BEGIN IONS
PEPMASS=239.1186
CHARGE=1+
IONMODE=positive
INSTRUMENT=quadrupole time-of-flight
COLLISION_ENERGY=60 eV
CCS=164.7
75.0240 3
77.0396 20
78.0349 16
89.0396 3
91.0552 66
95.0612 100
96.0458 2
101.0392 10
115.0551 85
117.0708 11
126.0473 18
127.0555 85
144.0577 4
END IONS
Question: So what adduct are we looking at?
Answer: [M+H]+
Question: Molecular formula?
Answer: C15H14N2O
Question: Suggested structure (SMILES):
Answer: O=C(Nc1ccncc1)C1CC1c1ccccc1
Question: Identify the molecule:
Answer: (1R,2R)-2-phenyl-N-(pyridin-4-yl)cyclopropane-1-carboxamide
